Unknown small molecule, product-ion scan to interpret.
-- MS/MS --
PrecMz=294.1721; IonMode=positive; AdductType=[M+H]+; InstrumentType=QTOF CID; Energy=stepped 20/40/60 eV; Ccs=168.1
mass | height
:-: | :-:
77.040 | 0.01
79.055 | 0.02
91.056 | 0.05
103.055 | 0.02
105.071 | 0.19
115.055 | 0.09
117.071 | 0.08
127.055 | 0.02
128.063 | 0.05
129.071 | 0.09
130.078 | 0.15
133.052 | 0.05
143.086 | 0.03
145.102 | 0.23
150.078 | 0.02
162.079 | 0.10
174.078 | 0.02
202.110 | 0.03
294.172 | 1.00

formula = C17H19N5
groups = aniline nitrogen; benzene ring; pyrrolidine; pyrazole; pyrimidine
smiles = n1cnc2c(cnn2C)c1N1CCCC1c1cccc(C)c1
